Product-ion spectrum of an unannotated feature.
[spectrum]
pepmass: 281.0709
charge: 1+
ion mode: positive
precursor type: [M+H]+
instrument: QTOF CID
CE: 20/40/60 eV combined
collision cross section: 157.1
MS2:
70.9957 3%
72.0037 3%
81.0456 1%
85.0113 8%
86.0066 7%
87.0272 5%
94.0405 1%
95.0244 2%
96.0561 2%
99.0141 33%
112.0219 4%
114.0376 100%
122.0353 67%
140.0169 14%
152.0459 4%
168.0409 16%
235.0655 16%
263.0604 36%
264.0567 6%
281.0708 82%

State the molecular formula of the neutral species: C11H12N4O3S
SMILES: CCc1ncsc1C(=O)Nc1ccn(CC(=O)O)n1
